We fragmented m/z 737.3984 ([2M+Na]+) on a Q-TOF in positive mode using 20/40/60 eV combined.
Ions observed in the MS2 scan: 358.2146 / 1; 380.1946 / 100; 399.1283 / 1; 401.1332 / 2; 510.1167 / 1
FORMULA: C20H27N3O3
FRAGMENTS: 380.1946 C20H27N3NaO3+
